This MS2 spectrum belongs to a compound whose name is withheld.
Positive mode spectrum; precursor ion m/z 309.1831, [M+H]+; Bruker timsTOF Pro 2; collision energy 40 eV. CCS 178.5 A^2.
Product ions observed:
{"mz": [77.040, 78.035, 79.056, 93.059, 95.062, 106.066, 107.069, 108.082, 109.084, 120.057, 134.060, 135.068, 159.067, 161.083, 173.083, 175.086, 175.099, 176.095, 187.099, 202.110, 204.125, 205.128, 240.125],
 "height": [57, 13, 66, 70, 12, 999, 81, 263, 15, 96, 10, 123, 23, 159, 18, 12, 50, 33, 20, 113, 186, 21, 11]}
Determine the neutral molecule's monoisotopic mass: 308.1749. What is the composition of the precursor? C17H21N6+. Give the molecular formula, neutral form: C17H20N6. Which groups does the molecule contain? tertiary amine; aniline nitrogen; pyridine; pyrrolidine; imidazole. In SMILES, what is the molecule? c1cc(NC2CCN(Cc3cccnc3C)C2)nn2ccnc12. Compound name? N-{imidazo[1,2-b]pyridazin-6-yl}-1-[(2-methylpyridin-3-yl)methyl]pyrrolidin-3-amine.
